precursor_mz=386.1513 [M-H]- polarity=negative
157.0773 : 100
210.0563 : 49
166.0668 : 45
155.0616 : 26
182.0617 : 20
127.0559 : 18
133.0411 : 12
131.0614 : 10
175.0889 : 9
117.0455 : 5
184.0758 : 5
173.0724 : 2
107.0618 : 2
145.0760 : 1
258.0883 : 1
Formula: C23H21N3O3
Fragments: 210.0563 C13H8NO2-; 166.0668 C12H8N-; 157.0773 C10H9N2-
Groups: amide; lactam; benzene ring
Smiles: O=C(CNC(=O)c1ccc2ccccc2c1)Nc1ccccc1N1CCCC1=O
Instrument: Bruker timsTOF Pro 2
Collision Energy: 40 eV
Ccs: 195.1
